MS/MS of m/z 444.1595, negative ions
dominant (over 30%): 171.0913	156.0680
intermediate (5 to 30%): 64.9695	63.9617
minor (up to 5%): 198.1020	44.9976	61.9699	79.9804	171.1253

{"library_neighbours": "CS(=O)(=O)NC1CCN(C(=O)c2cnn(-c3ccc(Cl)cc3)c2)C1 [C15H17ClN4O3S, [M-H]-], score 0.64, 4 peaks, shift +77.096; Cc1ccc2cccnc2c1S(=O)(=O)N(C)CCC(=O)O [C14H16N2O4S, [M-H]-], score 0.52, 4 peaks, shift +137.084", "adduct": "[M+HCOO]-", "formula": "C21H25N3O3S", "smiles": "COc1ccc(CCS(=O)(=O)NCCc2ccc(-c3ccnn3C)cc2)cc1", "instrument": "Orbitrap ID-X", "collision_energy": "NCE 60"}
